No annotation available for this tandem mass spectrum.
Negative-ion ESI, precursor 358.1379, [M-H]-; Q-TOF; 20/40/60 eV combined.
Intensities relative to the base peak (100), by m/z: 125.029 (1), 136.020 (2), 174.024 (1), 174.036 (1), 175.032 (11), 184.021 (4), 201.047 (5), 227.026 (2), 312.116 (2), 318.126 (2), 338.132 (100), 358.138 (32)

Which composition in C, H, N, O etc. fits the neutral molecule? C19H19F2N3O2
Which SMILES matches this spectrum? O=C(Nc1ccnc(Oc2ccc(F)cc2F)c1)N1CCC2CCCC21
